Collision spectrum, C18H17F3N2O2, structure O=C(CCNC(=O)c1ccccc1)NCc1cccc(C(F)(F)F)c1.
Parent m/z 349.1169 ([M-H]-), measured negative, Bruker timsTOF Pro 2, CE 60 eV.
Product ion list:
120.0451:4 145.0272:100 153.0541:4 156.0441:2 159.0422:4 195.0503:2 196.0561:6
